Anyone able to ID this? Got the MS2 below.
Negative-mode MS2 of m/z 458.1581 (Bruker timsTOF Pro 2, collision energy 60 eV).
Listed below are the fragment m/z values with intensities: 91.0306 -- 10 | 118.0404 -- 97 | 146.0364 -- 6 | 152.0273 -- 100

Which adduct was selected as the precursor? [M+HCOO]-
From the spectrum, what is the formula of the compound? C21H24ClN5O2
Putative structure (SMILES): C(CNC(=O)c1cnn2ncccc12)(c1ccc(Cl)cc1)N1CCOC(C)(C)C1
